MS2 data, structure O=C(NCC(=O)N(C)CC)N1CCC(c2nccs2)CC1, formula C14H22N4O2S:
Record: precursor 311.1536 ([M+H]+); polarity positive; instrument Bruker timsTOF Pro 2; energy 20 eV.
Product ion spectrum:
Large, >30%	169.080 195.059 252.081
Medium, 5-30%	143.082 224.086
CCS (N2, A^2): 170.4
